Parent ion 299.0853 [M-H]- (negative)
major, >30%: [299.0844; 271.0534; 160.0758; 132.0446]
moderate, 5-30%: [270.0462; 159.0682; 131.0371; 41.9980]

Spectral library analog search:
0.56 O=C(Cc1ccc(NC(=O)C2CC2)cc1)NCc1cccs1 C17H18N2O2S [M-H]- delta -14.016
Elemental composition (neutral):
C16H16N2O2S
What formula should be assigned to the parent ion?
C16H15N2O2S-
Are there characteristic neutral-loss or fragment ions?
41.9980 = cyanate
SMILES:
CCN1C(=O)Cc2cc(C(=O)NCc3cccs3)ccc21
Name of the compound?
1-ETHYL-2-OXO-N-[(THIOPHEN-2-YL)METHYL]-2,3-DIHYDRO-1H-INDOLE-5-CARBOXAMIDE
Instrument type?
Orbitrap ID-X
CE:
NCE 45
